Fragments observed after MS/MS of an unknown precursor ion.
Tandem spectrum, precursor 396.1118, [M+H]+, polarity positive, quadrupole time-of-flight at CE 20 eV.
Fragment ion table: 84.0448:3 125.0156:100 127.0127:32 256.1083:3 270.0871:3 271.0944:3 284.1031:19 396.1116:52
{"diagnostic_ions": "125.0156 = chlorobenzyl", "formula": "C21H18ClN3O3", "name": "N-{1-[(4-chlorophenyl)methyl]-2-oxo-1,2,3,4-tetrahydroquinolin-6-yl}-3-methyl-1,2-oxazole-5-carboxamide", "smiles": "Cc1cc(C(=O)Nc2ccc3c(c2)CCC(=O)N3Cc2ccc(Cl)cc2)on1"}
